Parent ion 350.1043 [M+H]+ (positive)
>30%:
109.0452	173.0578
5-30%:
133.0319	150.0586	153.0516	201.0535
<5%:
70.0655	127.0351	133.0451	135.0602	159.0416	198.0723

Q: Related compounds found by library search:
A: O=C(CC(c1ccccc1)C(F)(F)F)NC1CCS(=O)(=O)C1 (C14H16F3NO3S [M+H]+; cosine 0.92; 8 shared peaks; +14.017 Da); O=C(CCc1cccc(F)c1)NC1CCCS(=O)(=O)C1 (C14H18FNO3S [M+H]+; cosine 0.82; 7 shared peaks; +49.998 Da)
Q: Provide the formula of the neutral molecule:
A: C15H18F3NO3S
Q: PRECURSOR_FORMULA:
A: C15H19F3NO3S+
Q: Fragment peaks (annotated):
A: 173.0578 C9H8F3+, 153.0516 C9H7F2+, 150.0586 C5H12NO2S+, 133.0451 C9H6F+, 133.0319 C5H9O2S+
Q: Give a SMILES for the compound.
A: CC1(NC(=O)CC(c2ccccc2)C(F)(F)F)CCS(=O)(=O)C1
Q: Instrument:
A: Bruker timsTOF Pro 2
Q: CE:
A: 40 eV
Q: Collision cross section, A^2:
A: 170.1
